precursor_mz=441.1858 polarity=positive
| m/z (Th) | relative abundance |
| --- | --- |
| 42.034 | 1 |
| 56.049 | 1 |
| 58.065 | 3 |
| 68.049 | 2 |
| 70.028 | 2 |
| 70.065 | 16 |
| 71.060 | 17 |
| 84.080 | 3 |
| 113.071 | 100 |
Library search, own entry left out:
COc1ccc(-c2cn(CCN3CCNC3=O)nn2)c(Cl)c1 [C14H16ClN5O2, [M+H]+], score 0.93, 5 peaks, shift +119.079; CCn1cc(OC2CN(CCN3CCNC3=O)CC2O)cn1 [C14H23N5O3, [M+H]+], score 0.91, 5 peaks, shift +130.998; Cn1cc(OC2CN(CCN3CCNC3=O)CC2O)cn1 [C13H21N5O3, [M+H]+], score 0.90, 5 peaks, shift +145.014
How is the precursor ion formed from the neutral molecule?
[M+H]+
Formula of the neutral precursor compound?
C24H26ClFN4O
Main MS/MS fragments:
113.071 C5H9N2O+; 71.060 C3H7N2+; 70.065 C4H8N+
Which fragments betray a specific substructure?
84.080 = tetrahydropyridinium (piperidine type)
From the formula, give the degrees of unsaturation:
13
Which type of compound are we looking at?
Organoheterocyclic compounds > Pyrroles > Substituted pyrroles
Functional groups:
tertiary amine; urea; benzene ring; indole; piperidine; aryl fluoride; aryl chloride
What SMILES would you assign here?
O=C1NCCN1CCN1CCC(c2cn(-c3ccc(F)cc3)c3ccc(Cl)cc23)CC1
What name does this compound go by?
Sertindole
Which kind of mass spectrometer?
Orbitrap ID-X
Energy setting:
NCE 60
